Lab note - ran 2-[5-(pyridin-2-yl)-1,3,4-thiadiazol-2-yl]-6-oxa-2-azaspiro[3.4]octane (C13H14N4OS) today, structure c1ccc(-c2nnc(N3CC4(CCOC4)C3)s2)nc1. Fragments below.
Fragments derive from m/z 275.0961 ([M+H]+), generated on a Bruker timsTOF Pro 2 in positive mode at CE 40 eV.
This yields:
78.035,18
97.066,4
104.038,19
105.045,24
106.053,6
122.007,3
123.014,3
133.064,6
136.022,4
137.018,4
162.013,46
179.040,9
191.040,100
217.055,6
245.086,4
275.098,7
